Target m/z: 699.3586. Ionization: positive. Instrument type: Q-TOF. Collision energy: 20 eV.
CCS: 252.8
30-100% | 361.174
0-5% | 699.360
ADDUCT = [2M+Na]+
FORMULA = C17H26N2O5
